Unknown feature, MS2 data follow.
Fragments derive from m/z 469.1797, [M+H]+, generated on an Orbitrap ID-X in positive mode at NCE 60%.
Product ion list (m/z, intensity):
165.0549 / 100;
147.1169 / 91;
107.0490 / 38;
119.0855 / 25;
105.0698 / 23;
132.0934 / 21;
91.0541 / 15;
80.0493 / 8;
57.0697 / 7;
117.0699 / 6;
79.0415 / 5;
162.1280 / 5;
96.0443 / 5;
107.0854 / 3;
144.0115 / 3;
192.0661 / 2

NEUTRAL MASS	468.1719
PRECURSOR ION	C25H29N2O5S+
FRAGMENTS	165.0549 C9H9O3+; 147.1169 C11H15+; 132.0934 C10H12+; 119.0855 C9H11+; 107.0490 C7H7O+; 105.0698 C8H9+; 91.0541 C7H7+; 80.0493 C5H6N+
DIAGNOSTIC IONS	91.0541 = benzyl/tropylium; 57.0697 = butyl cation
FORMULA	C25H28N2O5S
RDBE	13
CLASS	Benzene and substituted derivatives / Phenoxyacetic acid derivatives
GROUPS	carboxylic acid; sulfonamide; benzene ring; pyridine
SMILES	O=S(=O)(c1cccnc1)N(Cc1ccc(C(C)(C)C)cc1)Cc1cccc(OCC(=O)O)c1
NAME	Evatanepag
